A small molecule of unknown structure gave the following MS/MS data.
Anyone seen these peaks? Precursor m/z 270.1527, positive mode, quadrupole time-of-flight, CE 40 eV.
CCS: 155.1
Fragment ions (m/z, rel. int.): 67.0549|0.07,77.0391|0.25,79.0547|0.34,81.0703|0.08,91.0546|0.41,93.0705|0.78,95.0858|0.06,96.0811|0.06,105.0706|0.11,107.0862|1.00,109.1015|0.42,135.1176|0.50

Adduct [M+H]+ -> M = 270.1527 - 1.0073 = 269.1454 Da
At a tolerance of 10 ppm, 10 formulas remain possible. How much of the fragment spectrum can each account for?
C12H17F2N5 +0.8 ppm, 100%
C14H23NO2S +1.8 ppm, 100%
C7H20FN7OS +7.5 ppm, 46%
Although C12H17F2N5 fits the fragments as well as C14H23NO2S does, the formula is C14H23NO2S (+1.8 ppm, RDBE 4).
Taking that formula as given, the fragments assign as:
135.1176 C10H15+, loss of C4H9NO2S
109.1015 C8H13+, loss of C6H11NO2S
107.0862 C8H11+, loss of C6H13NO2S
105.0706 C8H9+, loss of C6H15NO2S
93.0705 C7H9+, loss of C7H15NO2S
91.0546 C7H7+, loss of C7H17NO2S
81.0703 C6H9+, loss of C8H15NO2S
79.0547 C6H7+, loss of C8H17NO2S
77.0391 C6H5+, loss of C8H19NO2S
Give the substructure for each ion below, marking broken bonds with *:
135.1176 *CC12CCC(CC1*)C2(C)C
Spectrum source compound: C1(CN2C3CC4CCC3(CS2(=O)=O)C4(C)C)CC1, C14H23NO2S.
